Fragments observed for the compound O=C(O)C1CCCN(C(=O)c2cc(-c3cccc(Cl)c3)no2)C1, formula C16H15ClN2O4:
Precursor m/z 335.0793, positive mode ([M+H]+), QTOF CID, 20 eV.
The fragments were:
30-100%:
178.0064; 289.0743; 317.0692
5-30%:
94.0657; 112.0763; 138.0555; 166.0508; 335.0799
0-5%:
84.0813
